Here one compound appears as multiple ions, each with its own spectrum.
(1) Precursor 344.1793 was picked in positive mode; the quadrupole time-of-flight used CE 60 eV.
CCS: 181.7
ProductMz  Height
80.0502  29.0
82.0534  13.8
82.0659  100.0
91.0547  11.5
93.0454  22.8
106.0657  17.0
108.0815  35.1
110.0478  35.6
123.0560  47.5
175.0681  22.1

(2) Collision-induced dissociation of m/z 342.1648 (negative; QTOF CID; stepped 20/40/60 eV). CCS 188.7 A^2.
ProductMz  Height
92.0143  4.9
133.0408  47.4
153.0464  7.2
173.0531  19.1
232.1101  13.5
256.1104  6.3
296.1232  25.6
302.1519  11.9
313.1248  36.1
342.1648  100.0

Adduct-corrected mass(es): 343.1720 from 344.1793 as [M+H]+, 343.1721 from 342.1648 as [M-H]-.
Q: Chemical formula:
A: C16H23F2N3O3
Q: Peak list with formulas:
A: from the [M-H]- precursor, 313.1248 C14H17F2N3O3-, 302.1519 C16H20N3O3-, 296.1232 C14H16F2N3O2-, 173.0531 C7H7F2N2O-, 133.0408 C7H5N2O-
Q: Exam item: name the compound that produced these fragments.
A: N-[6-(2,2-difluoroethoxy)pyridin-2-yl]-2-(1-ethoxypiperidin-4-yl)acetamide
Q: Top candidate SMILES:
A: O(CC)N1CCC(CC(=O)Nc2cccc(OCC(F)F)n2)CC1
